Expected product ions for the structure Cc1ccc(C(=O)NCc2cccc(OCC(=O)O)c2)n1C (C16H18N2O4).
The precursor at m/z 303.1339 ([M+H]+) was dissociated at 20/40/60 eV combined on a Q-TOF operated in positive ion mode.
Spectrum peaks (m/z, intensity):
77.039 17
80.050 8
81.058 11
96.081 91
107.050 71
122.061 100
165.055 49
303.134 25
